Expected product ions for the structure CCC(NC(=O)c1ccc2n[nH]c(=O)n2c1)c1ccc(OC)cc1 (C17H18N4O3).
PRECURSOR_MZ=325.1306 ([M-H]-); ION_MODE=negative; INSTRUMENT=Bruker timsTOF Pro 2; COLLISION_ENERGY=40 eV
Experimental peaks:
325.134/69
225.065/12
134.036/88 C6H4N3O-
133.029/24
120.047/17
91.031/100
78.036/28
Ion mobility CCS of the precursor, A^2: 194.4
